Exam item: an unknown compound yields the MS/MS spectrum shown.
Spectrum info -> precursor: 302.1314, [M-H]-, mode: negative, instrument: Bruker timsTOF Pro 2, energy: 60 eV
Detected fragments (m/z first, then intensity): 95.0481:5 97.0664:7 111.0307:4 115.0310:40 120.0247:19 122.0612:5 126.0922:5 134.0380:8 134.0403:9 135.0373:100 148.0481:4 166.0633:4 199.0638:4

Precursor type [M-H]-; M(neutral) = 302.1314 + 1.0073 = 303.1387 Da.
There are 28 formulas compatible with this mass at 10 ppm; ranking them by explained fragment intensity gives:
C16H18FN3O2 +1.2 ppm, 96%
C13H22FN3O2S -9.9 ppm, 96%
C9H15F2N9O +6.3 ppm, 95%
Equal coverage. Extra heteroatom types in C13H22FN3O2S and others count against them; C16H18FN3O2 stands (+1.2 ppm, RDBE 9).
Peak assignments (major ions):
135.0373 C7H4FN2-, loss of C9H13NO2
134.0403 C8H5FN-, loss of C8H12N2O2
122.0612 C7H8NO-, loss of C9H9FN2O
120.0247 C7H3FN-, loss of C9H14N2O2
97.0664 C6H9O-, loss of C10H8FN3O
Fragment-to-structure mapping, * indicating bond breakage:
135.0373 *N(*)c1cccc(F)c1C#N
122.0612 *N1CC2COCCC2(*)C1
120.0247 *c1cccc(F)c1C#N
The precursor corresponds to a C16H18FN3O2 species with structure CNC(=O)C12CCOCC1CN(c1cccc(F)c1C#N)C2.
